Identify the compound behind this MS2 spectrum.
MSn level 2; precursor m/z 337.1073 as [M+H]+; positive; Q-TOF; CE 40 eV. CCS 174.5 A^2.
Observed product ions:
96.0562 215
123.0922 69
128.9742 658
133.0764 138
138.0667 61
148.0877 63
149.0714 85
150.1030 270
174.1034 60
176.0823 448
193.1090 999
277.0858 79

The [M+H]+ assignment implies a neutral mass of 337.1073 - 1.0073 = 336.1000 Da.
At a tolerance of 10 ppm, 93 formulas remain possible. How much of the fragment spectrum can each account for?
C11H18FN4O5P +0.4 ppm, 100%
C13H16N6O3S -1.3 ppm, 100%
C12H20N2O7S +2.7 ppm, 100%
C15H17ClN4O3 +3.3 ppm, 100%
C14H17N4O4P +3.8 ppm, 100%
The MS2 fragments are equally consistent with C15H17ClN4O3 and with C13H16N6O3S; C15H17ClN4O3 is the formula (+3.3 ppm, RDBE 9).
So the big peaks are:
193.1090 C9H13N4O+, loss of C6H5ClO2
176.0823 C9H10N3O+, loss of C6H8ClNO2
150.1030 C8H12N3+, loss of C7H6ClNO3
128.9742 C5H2ClO2+, loss of C10H16N4O
96.0562 C4H6N3+, loss of C11H12ClNO3
Fragmentation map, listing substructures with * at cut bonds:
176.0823 *C(=O)N1CCCC(c2n[nH]cc2*)C1
150.1030 *c1c[nH]nc1C1CCCN(*)C1
128.9742 *C(=O)c1ccc(Cl)o1
Solution: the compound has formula C15H17ClN4O3 and SMILES CC(=O)Nc1c[nH]nc1C1CCCN(C(=O)c2ccc(Cl)o2)C1.
